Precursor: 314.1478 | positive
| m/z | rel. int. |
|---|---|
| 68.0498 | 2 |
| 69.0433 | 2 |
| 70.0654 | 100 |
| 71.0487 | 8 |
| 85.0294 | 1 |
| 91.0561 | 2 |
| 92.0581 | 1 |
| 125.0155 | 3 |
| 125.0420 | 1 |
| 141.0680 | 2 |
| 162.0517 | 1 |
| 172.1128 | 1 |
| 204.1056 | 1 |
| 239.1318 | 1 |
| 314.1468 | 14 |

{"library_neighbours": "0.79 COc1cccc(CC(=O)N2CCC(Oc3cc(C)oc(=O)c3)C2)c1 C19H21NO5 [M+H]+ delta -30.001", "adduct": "[M+Na]+", "candidate_formulas": "C15H21N3O3 (+1.0 ppm), C10H22ClN7O (+3.9 ppm), C13H26NO4P (-4.7 ppm); 14 CHNOPSFCl formulas within 10 ppm", "formula": "C15H21N3O3", "diagnostic_ions": "70.0654 = pyrrolinium (proline/pyrrolidine immonium)", "smiles": "N1(C(=O)CC2CCCO2)CCCC1c1noc(C2CC2)n1", "instrument": "Bruker timsTOF Pro 2", "collision_energy": "40 eV", "ccs": "173.4"}
